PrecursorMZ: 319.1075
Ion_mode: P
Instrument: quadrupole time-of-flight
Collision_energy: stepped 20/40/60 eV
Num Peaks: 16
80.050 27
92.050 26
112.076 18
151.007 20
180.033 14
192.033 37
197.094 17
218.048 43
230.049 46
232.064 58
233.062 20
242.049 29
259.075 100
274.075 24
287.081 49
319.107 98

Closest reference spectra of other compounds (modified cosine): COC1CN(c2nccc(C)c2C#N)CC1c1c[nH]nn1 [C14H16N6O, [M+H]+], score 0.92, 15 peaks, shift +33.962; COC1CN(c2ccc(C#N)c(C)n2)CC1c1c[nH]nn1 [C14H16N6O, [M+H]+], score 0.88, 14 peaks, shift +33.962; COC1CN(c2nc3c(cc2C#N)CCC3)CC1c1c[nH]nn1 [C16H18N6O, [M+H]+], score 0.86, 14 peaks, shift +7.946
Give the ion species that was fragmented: [M+H]+
Anyone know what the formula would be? C14H15ClN6O
What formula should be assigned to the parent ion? C14H16ClN6O+
Assign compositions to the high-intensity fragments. 287.081 C13H12ClN6+, 232.064 C12H11ClN3+, 230.049 C12H9ClN3+
Annotation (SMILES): COC1CN(c2nc(C)c(C#N)cc2Cl)CC1c1c[nH]nn1
